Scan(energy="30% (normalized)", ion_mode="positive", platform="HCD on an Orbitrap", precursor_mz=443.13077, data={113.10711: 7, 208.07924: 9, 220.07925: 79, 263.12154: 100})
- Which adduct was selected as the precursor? [M+H]+
- Mass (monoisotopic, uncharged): 442.1230
- So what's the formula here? C22H23ClN4O2S
- Precursor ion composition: C22H24ClN4O2S+
- Assigned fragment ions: 263.12154 C14H19N2OS+, 220.07925 C12H14NOS+, 208.07924 C11H14NOS+, 113.10711 C6H13N2+
- Detected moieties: amide, tertiary amine, thioether, benzene ring, aryl chloride
- Report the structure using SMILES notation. O=C(CSc1ccccc1)N1CCCN(Cc2nc(-c3ccc(Cl)cc3)no2)CC1
- Which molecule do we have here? 1-(4-{[3-(4-CHLOROPHENYL)-1,2,4-OXADIAZOL-5-YL]METHYL}-1,4-DIAZEPAN-1-YL)-2-(PHENYLSULFANYL)ETHAN-1-ONE
